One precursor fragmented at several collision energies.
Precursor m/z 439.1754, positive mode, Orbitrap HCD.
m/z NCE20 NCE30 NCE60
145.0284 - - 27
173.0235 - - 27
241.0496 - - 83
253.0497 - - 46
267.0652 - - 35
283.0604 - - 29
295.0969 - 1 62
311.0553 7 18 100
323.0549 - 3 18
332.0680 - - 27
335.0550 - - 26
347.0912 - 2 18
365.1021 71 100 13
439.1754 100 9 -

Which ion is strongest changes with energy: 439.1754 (C25H27O7+) at the low end, 311.0553 (C17H11O6+) at the high end.
State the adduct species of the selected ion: [M+H]+. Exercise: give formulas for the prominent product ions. 365.1021 C21H17O6+, 347.0912 C21H15O5+, 335.0550 C19H11O6+, 332.0680 C20H12O5+, 323.0549 C18H11O6+, 311.0553 C17H11O6+, 295.0969 C18H15O4+, 283.0604 C16H11O5+. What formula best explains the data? C25H26O7. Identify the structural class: Phenylpropanoids and polyketides > Flavonoids > Flavones. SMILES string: C=C(C)C(O)Cc1c(O)cc(O)c2c(=O)c(CC=C(C)C)c(-c3ccc(O)cc3O)oc12.
